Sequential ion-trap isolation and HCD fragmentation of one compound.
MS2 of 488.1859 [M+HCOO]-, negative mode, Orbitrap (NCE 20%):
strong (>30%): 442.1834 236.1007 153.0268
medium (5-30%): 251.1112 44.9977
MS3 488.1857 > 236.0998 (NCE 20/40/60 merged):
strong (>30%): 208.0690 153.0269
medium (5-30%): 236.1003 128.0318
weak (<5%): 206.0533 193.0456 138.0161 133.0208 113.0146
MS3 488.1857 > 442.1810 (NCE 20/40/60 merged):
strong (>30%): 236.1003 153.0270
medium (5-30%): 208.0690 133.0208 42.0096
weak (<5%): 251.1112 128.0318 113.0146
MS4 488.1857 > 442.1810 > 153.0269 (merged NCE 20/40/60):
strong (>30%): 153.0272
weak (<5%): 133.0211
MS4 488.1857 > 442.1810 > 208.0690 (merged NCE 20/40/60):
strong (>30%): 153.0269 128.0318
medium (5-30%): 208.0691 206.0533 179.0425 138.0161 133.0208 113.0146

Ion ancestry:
C22H24F2N7O4- -(CH2O2)-> C21H22F2N7O2-
What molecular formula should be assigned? C21H23F2N7O2. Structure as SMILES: n1nnc(CN2CCN(C(=O)Nc3ccccc3OCC)CC2)n1-c1ccc(F)c(F)c1.
